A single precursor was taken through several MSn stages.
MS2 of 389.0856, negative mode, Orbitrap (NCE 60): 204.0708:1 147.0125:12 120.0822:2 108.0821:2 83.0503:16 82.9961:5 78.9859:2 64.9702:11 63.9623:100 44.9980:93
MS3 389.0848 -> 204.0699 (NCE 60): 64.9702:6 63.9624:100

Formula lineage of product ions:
C15H21N2O6S2- -(C7H7NO3S)-> C8H14NO3S-
ADDUCT: [M+HCOO]-
FORMULA: C14H20N2O4S2
SMILES: O=C(NCc1cccs1)N1CCOC2(CCS(=O)(=O)CC2)C1
